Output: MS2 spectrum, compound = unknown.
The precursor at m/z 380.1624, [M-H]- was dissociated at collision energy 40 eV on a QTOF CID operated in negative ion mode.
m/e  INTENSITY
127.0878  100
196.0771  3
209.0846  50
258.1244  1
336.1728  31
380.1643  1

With [M-H]- as the ion type, we get M = 380.1624 + 1.0073 = 381.1697.
Considering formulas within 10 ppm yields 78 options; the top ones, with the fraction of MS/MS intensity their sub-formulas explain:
C14H23N9O2S +0.4 ppm, 100%
C18H24FN3O5 -0.8 ppm, 100%
C21H23N3O4 +2.2 ppm, 100%
Candidate C21H23N3O4 preferred (+2.2 ppm, RDBE 12); candidates such as C14H23N9O2S achieve the same coverage only with more heteroatom kinds.
Explaining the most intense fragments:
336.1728 C20H22N3O2-, loss of carbon dioxide (CO2)
209.0846 C14H11NO-, loss of C7H11N2O3
196.0771 C13H10NO-, loss of C8H12N2O3
127.0878 C6H11N2O-, loss of C15H11NO3
Substructure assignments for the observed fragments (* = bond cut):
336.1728 *c1ccc(C(=O)Nc2ccc(CN3CCCC(C(N)=O)C3)cc2)cc1
209.0846 *Cc1ccc(NC(=O)c2ccc(*)cc2)cc1
196.0771 *c1ccc(NC(=O)c2ccc(*)cc2)cc1
127.0878 *N1CCCC(C(N)=O)C1
Record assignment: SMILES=NC(=O)C1CCCN(Cc2ccc(NC(=O)c3ccc(C(=O)O)cc3)cc2)C1; formula=C21H23N3O4
